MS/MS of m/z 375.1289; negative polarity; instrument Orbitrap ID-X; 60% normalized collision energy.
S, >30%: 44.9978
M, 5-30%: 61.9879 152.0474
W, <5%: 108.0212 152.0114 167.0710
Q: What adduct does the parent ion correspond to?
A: [M+HCOO]-
Q: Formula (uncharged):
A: C15H22O8
Q: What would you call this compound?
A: Homovanillyl alcohol 4-O-glucoside
Q: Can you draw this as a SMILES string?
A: COc1cc(CCO)ccc1OC1OC(CO)C(O)C(O)C1O
Q: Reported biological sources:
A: Saussurea medusa
